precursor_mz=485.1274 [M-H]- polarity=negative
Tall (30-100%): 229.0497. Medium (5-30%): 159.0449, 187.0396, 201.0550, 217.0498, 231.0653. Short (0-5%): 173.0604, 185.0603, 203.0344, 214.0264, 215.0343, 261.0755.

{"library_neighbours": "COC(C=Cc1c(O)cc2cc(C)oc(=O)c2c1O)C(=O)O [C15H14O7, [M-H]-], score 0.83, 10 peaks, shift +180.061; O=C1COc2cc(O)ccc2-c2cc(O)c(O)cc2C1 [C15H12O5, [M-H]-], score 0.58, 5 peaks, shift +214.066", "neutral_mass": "486.1373", "formula": "C21H26O13", "class": "Organoheterocyclic compounds > Benzoxepines", "smiles": "COC1CC(OC(O)C(O)C(O)C(O)C(O)CO)c2c(cc3cc(C)oc(=O)c3c2O)OC1=O", "instrument": "Orbitrap ID-X", "collision_energy": "NCE 60%"}
